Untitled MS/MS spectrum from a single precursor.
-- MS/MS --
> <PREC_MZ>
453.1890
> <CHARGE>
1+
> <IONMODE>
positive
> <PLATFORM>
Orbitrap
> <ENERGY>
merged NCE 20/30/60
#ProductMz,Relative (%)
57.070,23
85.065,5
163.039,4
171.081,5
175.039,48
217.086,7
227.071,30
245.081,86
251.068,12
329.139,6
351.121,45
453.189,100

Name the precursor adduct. [M+Na]+. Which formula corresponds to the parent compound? C24H30O7. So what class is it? Pyranocoumarins. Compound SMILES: CC(C)CC(=O)OC1c2c(ccc3ccc(=O)oc23)OC(C)(C)C1OC(=O)CC(C)C.
